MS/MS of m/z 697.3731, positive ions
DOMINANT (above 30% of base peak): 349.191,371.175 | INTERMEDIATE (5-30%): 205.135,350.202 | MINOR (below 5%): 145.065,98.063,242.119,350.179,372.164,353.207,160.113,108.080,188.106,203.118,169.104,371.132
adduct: [2M+H]+
formula: C22H24N2O2
fragments: 349.191 C22H25N2O2+; 242.119 C15H16NO2+; 205.135 C12H17N2O+; 145.065 C10H9O+
smiles: c1cccc(C2CC2C(=O)N2CCC(C(=O)N(C)c3ccccc3)C2)c1
name: N-methyl-N-phenyl-1-(2-phenylcyclopropanecarbonyl)pyrrolidine-3-carboxamide
instrument: Bruker timsTOF Pro 2
collision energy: stepped 20/40/60 eV
ccs: 266.9
